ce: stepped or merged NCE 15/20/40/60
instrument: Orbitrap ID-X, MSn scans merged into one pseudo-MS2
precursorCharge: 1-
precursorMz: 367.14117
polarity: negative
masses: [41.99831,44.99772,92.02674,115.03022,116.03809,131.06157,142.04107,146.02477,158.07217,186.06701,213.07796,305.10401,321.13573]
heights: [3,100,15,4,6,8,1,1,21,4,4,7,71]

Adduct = [M+HCOO]-
Formula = C18H18N4O2
Smiles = COc1cccc(C(=O)NCc2ccnc(-c3cnn(C)c3)c2)c1
